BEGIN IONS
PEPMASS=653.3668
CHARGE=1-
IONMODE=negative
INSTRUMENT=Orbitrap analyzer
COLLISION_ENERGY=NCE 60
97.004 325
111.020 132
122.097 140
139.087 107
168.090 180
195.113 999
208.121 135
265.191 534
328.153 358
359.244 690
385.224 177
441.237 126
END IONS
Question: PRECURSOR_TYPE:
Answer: [M+HCOO]-
Question: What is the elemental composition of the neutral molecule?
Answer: C33H48N6O5
Question: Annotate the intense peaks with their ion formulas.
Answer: 385.224 C21H29N4O3-; 265.191 C15H25N2O2-; 195.113 C10H15N2O2-
Question: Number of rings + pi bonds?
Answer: 13
Question: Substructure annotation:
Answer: amide; primary amine; benzene ring; piperidine
Question: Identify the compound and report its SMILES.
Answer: CCC(C)C(NC(=O)C(CC1CCCCC1)NC(=O)c1ccno1)C(=O)NCc1cccc(C(=O)N2CCC(CN)CC2)c1
